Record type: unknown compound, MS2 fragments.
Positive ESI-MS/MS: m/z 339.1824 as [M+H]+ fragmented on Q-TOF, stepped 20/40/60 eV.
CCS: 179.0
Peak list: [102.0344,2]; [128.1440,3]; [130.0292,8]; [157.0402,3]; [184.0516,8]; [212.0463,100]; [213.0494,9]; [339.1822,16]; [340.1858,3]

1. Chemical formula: C19H22N4O2
2. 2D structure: O=C(c1c[nH]n2c1nc(=O)c1ccccc12)N1CCCC(CC)CC1
